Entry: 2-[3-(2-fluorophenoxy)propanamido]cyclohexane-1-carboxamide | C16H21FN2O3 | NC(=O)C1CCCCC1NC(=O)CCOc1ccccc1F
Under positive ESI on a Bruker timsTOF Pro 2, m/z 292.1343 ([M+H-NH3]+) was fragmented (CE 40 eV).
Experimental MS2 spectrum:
77.0385|5
79.0542|31
81.0699|100
97.0448|2
98.0968|2
109.0650|62
125.0404|8
126.0919|13
167.0505|3
